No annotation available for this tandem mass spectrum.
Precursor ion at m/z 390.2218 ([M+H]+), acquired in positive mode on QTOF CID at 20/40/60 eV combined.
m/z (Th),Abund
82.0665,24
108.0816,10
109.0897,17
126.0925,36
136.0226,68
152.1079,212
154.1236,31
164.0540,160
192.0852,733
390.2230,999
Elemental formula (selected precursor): C21H32N3O2S+. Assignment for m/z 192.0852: C11H14NS+. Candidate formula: C21H31N3O2S. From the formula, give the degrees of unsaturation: 8. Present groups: amide, tertiary amine, thioether, benzene ring, piperidine. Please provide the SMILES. O=C(NC1CCN(C2CCOC2)CC1)C(c1ccccc1)N1CCSCC1.
